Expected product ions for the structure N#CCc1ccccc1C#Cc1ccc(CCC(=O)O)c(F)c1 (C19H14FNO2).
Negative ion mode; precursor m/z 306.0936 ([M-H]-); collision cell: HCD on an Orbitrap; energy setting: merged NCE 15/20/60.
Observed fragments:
large (>30%):
286.0861
medium (5-30%):
164.0500; 258.0913; 214.0654; 216.0808; 140.0500
small (<5%):
256.0755; 259.0752; 242.0968; 41.0028
